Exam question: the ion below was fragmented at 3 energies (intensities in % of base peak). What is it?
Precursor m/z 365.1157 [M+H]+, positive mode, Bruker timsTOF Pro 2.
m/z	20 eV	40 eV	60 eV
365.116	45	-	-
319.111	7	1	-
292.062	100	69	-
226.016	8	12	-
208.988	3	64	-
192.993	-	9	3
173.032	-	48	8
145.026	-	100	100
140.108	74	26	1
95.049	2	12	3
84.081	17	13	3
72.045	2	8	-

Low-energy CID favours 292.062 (C12H13F3NO2S+), whereas high-energy CID favours 145.026 (C7H4F3+).
fragments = 292.062 C12H13F3NO2S+, 226.016 C7H7F3NO2S+, 208.988 C7H4F3O2S+, 145.026 C7H4F3+, 140.108 C8H14NO+, 95.049 C6H7O+, 84.081 C5H10N+
formula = C15H19F3N2O3S
name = N-ethyl-1-[4-(trifluoromethyl)benzenesulfonamido]cyclopentane-1-carboxamide
smiles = CCNC(=O)C1(NS(=O)(=O)c2ccc(C(F)(F)F)cc2)CCCC1
